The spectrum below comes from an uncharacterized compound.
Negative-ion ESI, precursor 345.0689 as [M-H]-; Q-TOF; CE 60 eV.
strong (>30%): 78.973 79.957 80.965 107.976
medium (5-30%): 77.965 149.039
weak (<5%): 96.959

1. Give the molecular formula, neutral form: C14H19ClN2O4S
2. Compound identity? 2-[(2-chlorophenyl)methyl]-3-[(pyrrolidine-1-sulfonyl)amino]propanoic acid
3. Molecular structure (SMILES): O=C(O)C(CNS(=O)(=O)N1CCCC1)Cc1ccccc1Cl
